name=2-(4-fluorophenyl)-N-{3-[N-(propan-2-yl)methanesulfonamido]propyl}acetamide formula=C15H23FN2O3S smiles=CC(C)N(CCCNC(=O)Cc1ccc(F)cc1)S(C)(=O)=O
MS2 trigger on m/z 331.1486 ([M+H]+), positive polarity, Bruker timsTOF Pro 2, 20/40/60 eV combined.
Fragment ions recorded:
{"mz": [108.012, 109.046, 136.044, 153.070, 194.099, 195.117, 289.103, 331.150], "y": [300, 1000, 274, 808, 489, 97, 840, 156]}
Ion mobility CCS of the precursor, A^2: 173.9
